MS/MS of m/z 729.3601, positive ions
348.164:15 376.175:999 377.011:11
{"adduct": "[2M+Na]+", "formula": "C19H23N5O2", "precursor_ion": "C38H46N10NaO4+", "instrument": "Bruker timsTOF Pro 2", "collision_energy": "40 eV", "ccs": "275.7"}
